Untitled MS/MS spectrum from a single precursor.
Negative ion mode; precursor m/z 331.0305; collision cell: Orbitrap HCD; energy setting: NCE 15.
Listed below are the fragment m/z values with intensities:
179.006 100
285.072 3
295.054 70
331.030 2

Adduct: [M+Cl]-
Formula: C10H11F3N2O5
Class: Nucleosides, nucleotides, and analogues > Pyrimidine nucleosides > Pyrimidine 2-deoxyribonucleosides
Name: Trifluridine
Smiles: O=c1[nH]c(=O)n(C2CC(O)C(CO)O2)cc1C(F)(F)F
